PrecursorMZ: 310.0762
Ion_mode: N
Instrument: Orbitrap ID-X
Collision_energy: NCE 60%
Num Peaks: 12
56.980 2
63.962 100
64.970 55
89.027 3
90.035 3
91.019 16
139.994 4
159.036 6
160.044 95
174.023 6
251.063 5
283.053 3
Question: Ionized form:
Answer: [M-H]-
Question: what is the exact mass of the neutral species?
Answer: 311.0827
Question: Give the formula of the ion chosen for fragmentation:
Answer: C14H16NO5S-
Question: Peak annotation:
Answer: 160.044 C6H10NO2S-, 64.970 HO2S-, 63.962 O2S-
Question: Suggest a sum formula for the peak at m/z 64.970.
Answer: HO2S-
Question: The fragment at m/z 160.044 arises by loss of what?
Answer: C8H6O3
Question: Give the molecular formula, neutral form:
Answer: C14H17NO5S
Question: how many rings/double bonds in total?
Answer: 7
Question: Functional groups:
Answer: carboxylic acid, methoxy, sulfonamide, benzene ring
Question: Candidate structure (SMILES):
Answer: COc1cc(C(=O)O)ccc1S(=O)(=O)NC1CC=CCC1
